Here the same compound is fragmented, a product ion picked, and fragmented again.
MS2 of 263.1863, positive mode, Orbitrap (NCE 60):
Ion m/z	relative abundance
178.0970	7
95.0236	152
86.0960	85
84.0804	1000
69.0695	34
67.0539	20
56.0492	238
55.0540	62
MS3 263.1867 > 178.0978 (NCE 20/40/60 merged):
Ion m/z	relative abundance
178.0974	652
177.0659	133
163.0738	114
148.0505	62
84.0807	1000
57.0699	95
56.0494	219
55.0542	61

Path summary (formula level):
C14H23N4O+ -(C5H11N)-> C9H12N3O+
Q: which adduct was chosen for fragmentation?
[M+H]+
What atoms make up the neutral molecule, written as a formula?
C14H22N4O
Structure, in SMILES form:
CC1(CNC(=O)c2cnn(C3CCCNC3)c2)CC1
